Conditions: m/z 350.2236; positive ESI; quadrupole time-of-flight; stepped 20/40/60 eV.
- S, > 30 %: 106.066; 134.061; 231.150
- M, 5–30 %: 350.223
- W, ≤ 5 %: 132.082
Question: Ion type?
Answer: [M+H]+
Question: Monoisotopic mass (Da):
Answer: 349.2154
Question: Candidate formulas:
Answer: C20H32NO2P (-2.1 ppm), C22H27N3O (+2.6 ppm), C16H32ClN3O3 (+8.9 ppm); 19 CHNOPSFCl formulas within 10 ppm
Question: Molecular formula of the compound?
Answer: C22H27N3O
Question: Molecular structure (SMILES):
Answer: NC(=O)c1ccc(CN2CCC(CN3CCc4ccccc43)CC2)cc1
